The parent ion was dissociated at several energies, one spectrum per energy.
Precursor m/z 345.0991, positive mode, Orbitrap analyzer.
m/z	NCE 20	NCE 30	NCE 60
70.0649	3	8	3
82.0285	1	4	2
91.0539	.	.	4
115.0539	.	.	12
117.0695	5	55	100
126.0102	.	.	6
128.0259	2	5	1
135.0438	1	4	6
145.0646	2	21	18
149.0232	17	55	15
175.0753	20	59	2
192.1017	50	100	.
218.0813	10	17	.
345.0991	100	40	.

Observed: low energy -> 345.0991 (C18H18ClN2O3+) base peak; high energy -> 117.0695 (C9H9+) base peak.
Adduct	[M+H]+
Formula	C18H17ClN2O3
Smiles	O=C(Nc1ccccc1Cl)N1CCC(c2ccc3c(c2)OCO3)C1
